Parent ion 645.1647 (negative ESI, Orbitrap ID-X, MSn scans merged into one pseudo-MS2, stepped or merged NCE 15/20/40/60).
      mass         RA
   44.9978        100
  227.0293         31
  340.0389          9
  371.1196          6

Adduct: [M+HCOO]-
Formula: C26H25F9N2O4
Fragments: 44.9978 CHO2-
Class: Organoheterocyclic compounds > Quinolines and derivatives > Hydroquinolines
Smiles: CCOC(=O)N1c2ccc(C(F)(F)F)cc2C(N(Cc2cc(C(F)(F)F)cc(C(F)(F)F)c2)C(=O)OC)CC1CC
Name: Torcetrapib
